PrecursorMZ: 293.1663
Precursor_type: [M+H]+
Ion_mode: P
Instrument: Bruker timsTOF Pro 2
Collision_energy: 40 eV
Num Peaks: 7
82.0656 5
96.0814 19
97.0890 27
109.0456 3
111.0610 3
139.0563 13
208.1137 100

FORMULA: C16H21FN2O2
DIAGNOSTIC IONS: 109.0456 = fluorobenzyl
RDBE: 7
GROUPS: amide, tertiary amine, benzene ring, pyrrolidine, aryl fluoride
SMILES: O=C(NC1CC1)C1CCCN1CCOc1cccc(F)c1
